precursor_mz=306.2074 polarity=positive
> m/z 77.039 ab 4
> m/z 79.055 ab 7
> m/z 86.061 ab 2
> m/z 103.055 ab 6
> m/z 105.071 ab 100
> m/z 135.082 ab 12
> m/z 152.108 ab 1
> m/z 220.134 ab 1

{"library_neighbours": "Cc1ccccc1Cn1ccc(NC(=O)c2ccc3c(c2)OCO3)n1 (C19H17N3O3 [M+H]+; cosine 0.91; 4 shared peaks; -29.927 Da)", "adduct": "[M+H]+", "neutral_mass": "305.1991", "candidate_formulas": "C15H28FNO4 (-0.4 ppm), C11H27N7OS (+1.1 ppm), C18H27NO3 (+3.4 ppm), C12H28N5O2P (+6.8 ppm), C15H31NO3S (-7.7 ppm); 10 CHNOPSFCl formulas within 10 ppm", "formula": "C18H27NO3", "smiles": "c1ccc(CN2CCOCC2C2CCCC2O)cc1COC", "instrument": "Bruker timsTOF Pro 2", "collision_energy": "40 eV"}
